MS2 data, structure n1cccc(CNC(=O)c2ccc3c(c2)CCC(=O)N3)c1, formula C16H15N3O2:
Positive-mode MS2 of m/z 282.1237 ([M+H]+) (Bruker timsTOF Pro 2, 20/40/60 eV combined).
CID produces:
strong (>30%): 174.0562 [C10H8NO2+] 282.1248 [C16H16N3O2+]
medium (5-30%): 91.0546 [C7H7+] 117.0578 [C8H7N+] 118.0657 [C8H8N+] 146.0609 [C9H8NO+]
weak (<5%): 92.0507 [C6H6N+] 104.0498 [C7H6N+] 109.0768 [C6H9N2+] 264.1141 [C16H14N3O+]
